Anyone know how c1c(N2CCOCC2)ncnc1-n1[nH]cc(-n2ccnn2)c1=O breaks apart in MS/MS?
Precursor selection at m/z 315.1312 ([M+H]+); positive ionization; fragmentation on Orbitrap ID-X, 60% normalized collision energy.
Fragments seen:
93.0448 12
119.0605 9 C7H7N2+
120.0557 8 C6H6N3+
121.0398 6 C6H5N2O+
125.0711 6
135.0667 18 C6H7N4+
137.0711 59
147.0554 13 C8H7N2O+
149.0824 9
150.0902 6
152.0820 11 C7H10N3O+
166.0978 17 C8H12N3O+
179.0931 6
180.1009 48
190.0978 14
191.0931 14
206.1041 39 C9H12N5O+
207.0881 100
233.1151 22
260.1147 12
